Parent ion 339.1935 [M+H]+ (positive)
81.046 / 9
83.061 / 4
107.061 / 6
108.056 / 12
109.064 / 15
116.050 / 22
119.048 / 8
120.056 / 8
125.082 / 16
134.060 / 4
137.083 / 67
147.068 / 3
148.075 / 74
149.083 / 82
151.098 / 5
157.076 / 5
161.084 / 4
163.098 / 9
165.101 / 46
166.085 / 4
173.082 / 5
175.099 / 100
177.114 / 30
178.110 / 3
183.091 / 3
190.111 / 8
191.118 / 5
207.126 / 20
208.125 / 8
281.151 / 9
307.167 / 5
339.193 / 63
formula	C18H22N6O
fragments	175.099 C9H11N4+, 149.083 C7H9N4+, 137.083 C6H9N4+
smiles	CNc1nccc(N2CC(NCc3ccc(C#N)cc3)C(OC)C2)n1
instrument	Bruker timsTOF Pro 2
collision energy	40 eV
ccs	194.8
